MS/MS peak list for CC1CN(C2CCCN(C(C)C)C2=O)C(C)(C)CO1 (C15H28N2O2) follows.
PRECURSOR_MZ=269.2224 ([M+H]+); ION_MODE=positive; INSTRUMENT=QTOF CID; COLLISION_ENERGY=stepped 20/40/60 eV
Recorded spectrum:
strong (>30%): 112.1127 [C7H14N+] 197.1656 [C11H21N2O+] 269.2234 [C15H29N2O2+]
medium (5-30%): 70.0661 [C4H8N+] 110.0970 [C7H12N+] 153.1394 [C9H17N2+]
weak (<5%): 126.0920 [C7H12NO+] 167.1549 [C10H19N2+] 182.1551 [C11H20NO+]
Collision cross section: 162.1
